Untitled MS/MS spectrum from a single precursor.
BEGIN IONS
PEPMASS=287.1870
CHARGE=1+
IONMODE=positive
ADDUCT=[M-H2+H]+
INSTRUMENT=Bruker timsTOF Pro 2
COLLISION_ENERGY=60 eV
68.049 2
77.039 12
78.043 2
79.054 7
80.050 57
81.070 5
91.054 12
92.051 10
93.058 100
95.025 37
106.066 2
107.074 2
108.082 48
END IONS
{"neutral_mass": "288.1950", "precursor_ion": "C16H23N4O+", "formula": "C16H24N4O", "rdbe": "7", "groups": "amide; secondary amine; pyrrolidine; pyrazole", "smiles": "O=C(NC1(C2CCNC2)CC1)c1ccnn1C1CCCC1"}
